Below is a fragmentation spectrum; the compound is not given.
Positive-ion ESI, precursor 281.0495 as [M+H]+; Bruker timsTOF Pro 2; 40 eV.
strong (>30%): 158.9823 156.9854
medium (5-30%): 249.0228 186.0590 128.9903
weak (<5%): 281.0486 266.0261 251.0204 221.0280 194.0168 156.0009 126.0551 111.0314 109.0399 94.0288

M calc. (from [M+H]+): 281.0495 - 1.0073 = 280.0422 Da
There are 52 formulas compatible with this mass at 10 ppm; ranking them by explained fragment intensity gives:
C13H10ClFN2O2 +2.6 ppm, 81%
C12H10FN2O3P +3.3 ppm, 80%
C8H7F3N4O4 +1.0 ppm, 72%
C9H11F2N2O4P -0.8 ppm, 68%
C13H10ClFN2O2 is favoured by the fragmentation data (+2.6 ppm; RDBE 9).
Going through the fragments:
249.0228 C12H7ClFN2O+, loss of methanol (CH4O)
186.0590 C11H7FN2+, loss of C2H4ClO2
156.9854 C7H3ClFO+, loss of C6H8N2O
128.9903 C6H3ClF+, loss of C7H8N2O2
Interpreted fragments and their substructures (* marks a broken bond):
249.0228 *c1ccc(NC(=O)c2cc(Cl)ccc2F)cn1
156.9854 *C(=O)c1cc(Cl)ccc1F
128.9903 *c1cc(Cl)ccc1F
Name: 5-chloro-2-fluoro-N-(6-methoxypyridin-3-yl)benzamide; Formula: C13H10ClFN2O2; SMILES: COc1ccc(NC(=O)c2cc(Cl)ccc2F)cn1
